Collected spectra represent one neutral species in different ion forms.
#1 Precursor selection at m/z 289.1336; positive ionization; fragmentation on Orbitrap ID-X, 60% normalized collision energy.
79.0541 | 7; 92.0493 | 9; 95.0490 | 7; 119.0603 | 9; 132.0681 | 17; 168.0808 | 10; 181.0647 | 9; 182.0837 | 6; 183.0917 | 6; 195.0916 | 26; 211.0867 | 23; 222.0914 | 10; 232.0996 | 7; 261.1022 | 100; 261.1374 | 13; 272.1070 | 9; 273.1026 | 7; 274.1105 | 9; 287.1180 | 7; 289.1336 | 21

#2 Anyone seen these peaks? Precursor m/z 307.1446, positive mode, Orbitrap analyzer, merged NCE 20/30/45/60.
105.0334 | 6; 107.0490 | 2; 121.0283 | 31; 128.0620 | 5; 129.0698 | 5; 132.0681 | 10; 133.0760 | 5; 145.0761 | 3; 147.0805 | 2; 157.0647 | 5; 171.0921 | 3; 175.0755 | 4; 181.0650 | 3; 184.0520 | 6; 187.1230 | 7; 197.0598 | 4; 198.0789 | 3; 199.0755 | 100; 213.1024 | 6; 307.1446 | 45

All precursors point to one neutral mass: 306.1369 from 289.1336 as [M+H-H2O]+, 306.1373 from 307.1446 as [M+H]+.
Based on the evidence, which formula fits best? C19H18N2O2. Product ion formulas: from the [M+H]+ precursor, 213.1024 C13H13N2O+, 199.0755 C13H11O2+, 187.1230 C12H15N2+, 132.0681 C8H8N2+, 121.0283 C7H5O2+. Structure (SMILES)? Nc1ccccc1NC1=C2C(=O)c3ccccc3OC2CCC1.
